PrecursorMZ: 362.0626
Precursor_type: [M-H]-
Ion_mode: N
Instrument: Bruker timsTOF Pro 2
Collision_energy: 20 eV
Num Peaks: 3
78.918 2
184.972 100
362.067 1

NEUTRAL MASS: 363.0695
FORMULA: C15H18BrN5O
FRAGMENTS: 184.972 C6H6BrN2-
DIAGNOSTIC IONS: 78.918 = bromide
GROUPS: urea, pyridine, aryl bromide
SMILES: Cc1nc(NC(=O)NCc2cccnc2N(C)C)ccc1Br
